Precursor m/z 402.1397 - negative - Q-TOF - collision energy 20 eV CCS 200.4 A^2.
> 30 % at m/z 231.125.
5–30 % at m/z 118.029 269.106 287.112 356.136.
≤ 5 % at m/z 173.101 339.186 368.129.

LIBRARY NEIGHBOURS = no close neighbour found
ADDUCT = [M+HCOO]-
FORMULA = C15H18F3N5O2
PRECURSOR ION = C16H19F3N5O4-
RDBE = 8
NAME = 1-[1-(pyrazin-2-yl)piperidine-4-carbonyl]-3-(2,2,2-trifluoroethyl)imidazolidin-4-one
SMILES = O=C1CN(C(=O)C2CCN(c3cnccn3)CC2)CN1CC(F)(F)F
